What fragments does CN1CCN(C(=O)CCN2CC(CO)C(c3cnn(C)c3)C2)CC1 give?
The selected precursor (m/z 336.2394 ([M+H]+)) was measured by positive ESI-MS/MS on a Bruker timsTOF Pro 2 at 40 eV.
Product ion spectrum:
strong (> 30 %): 95.0603 [C5H7N2+] 194.1290 [C10H16N3O+] | medium (5–30 %): 121.0763 [C7H9N2+] 133.0761 [C8H9N2+] 135.0921 [C8H11N2+] 138.1028 [C7H12N3+] 147.0924 [C9H11N2+] 151.0878 [C8H11N2O+] 164.1181 [C9H14N3+] | weak (≤ 5 %): 139.1225 [C8H15N2+] 165.1027 [C9H13N2O+]
